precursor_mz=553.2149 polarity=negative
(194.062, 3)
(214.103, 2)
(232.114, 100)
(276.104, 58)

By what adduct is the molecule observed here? [2M-H]-. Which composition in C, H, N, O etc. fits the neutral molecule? C15H16FNO3. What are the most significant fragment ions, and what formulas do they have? 276.104 C15H15FNO3-, 232.114 C14H15FNO-, 194.062 C10H9FNO2-. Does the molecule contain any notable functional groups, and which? carboxylic acid, amide, benzene ring, aryl fluoride. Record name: 1-cyclobutanecarbonyl-6-fluoro-1,2,3,4-tetrahydroquinoline-3-carboxylic acid. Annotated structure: O=C(O)C1Cc2cc(F)ccc2N(C(=O)C2CCC2)C1. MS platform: Bruker timsTOF Pro 2. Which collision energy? 40 eV. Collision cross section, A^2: 229.8.
